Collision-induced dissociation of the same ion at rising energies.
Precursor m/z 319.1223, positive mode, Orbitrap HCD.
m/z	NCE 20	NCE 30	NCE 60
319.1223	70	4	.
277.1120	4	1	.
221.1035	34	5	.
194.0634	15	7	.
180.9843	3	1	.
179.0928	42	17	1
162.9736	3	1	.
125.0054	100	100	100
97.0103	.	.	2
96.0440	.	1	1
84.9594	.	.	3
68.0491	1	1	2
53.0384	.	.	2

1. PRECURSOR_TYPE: [M+H]+
2. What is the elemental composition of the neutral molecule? C15H18N4O2S
3. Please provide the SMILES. CC(=O)Nc1cnn(C2CCN(C(=O)c3cc(C)cs3)C2)c1
